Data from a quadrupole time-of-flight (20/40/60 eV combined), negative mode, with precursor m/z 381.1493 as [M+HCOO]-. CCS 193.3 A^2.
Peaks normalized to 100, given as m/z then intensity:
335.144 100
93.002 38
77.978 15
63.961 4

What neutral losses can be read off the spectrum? CH2O2 (formic acid from the adduct) to 335.144. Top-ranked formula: C17H24N2O3S. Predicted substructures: sulfone; urea; benzene ring; pyrrolidine. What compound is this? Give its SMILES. O=C(NCCS(C)(=O)=O)N1CC(c2ccccc2)C2(CCC2)C1.
